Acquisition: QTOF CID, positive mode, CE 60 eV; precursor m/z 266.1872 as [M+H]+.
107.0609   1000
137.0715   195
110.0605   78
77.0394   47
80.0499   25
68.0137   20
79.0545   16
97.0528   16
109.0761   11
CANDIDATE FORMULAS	C7H23N9S (+0.8 ppm), C11H24FN3O3 (-0.9 ppm), C12H28NO3P (-2.9 ppm), C14H23N3O2 (+3.4 ppm), C9H24ClN7 (+6.6 ppm); 8 CHNOPSFCl formulas within 10 ppm
FORMULA	C14H23N3O2
FRAGMENTS	137.0715 C7H9N2O+; 110.0605 C6H8NO+; 107.0609 C6H7N2+
RDBE	5
SMILES	CN(CCC1CCCO1)Cc1n[nH]c2c1COCC2
NAME	methyl[2-(oxolan-2-yl)ethyl]({1H,4H,6H,7H-pyrano[4,3-c]pyrazol-3-yl}methyl)amine
